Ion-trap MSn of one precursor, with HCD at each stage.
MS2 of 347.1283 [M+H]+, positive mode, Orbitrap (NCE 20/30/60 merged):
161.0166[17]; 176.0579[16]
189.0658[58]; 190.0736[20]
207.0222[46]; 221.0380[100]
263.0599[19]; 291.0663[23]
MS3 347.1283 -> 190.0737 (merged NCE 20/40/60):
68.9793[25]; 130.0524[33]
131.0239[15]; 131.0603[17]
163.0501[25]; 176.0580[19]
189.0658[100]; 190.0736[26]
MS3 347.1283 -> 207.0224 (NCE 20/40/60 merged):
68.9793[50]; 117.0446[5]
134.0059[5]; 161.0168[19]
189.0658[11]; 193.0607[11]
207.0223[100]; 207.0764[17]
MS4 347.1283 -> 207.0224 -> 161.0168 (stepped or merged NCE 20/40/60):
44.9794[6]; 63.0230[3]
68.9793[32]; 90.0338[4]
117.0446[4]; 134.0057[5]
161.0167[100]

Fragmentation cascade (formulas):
C15H19N6O2S+ -(C5H9N4S)-> C10H10N2O2+
C15H19N6O2S+ -(C6H12N4)-> C9H7N2O2S+ -(CH2O2)-> C8H5N2S+
Formula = C15H18N6O2S
Smiles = COC(=O)c1cccn2cc(CSc3nnnn3C(C)(C)C)nc12
Name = methyl 2-{[(1-tert-butyl-1H-1,2,3,4-tetrazol-5-yl)sulfanyl]methyl}imidazo[1,2-a]pyridine-8-carboxylate
